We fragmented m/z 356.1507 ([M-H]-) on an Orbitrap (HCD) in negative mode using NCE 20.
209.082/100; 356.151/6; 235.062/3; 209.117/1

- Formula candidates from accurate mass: C13H23N7O3S (-0.9 ppm), C17H24FNO6 (-2.2 ppm), C21H19N5O (-2.8 ppm); 26 CHNOPSFCl formulas within 5 ppm
- Which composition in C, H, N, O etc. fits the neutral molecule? C21H19N5O
- Fragment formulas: 209.082 C12H9N4-
- Best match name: 1-(3,4-DIMETHYLPHENYL)-3-[2-(PYRIDIN-4-YL)IMIDAZO[1,2-A]PYRIDIN-3-YL]UREA
- Suggested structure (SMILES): Cc1ccc(NC(=O)Nc2c(-c3ccncc3)nc3ccccn23)cc1C
